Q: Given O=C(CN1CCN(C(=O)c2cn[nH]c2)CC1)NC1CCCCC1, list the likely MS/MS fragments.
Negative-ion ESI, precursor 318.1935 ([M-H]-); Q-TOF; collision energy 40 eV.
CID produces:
abundant (above 30% of base peak): 179.094 [C8H11N4O-], 193.109 [C9H13N4O-], 224.177 [C12H22N3O-], 318.194 [C16H24N5O2-] | less abundant (5-30%): 67.030 [C3H3N2-], 94.018, 110.036 [C4H4N3O-], 136.052 [C6H6N3O-], 155.119 [C8H15N2O-], 165.078 [C7H9N4O-], 177.079 [C8H9N4O-], 181.136 [C10H17N2O-], 191.095 [C9H11N4O-] | low abundance (below 5%): 123.044, 125.072 [C6H9N2O-], 143.083
